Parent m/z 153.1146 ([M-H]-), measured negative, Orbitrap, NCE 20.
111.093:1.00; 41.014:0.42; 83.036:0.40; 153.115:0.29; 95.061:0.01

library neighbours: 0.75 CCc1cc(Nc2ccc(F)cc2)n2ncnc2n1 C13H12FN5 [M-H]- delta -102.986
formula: C7H14N4
precursor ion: C7H13N4-
fragments: 111.093 C6H11N2-, 83.036 C2H3N4-, 41.014 CHN2-
class: Organonitrogen compounds / Guanidines
name: Guancydine
smiles: CCC(C)(C)N=C(N)NC#N
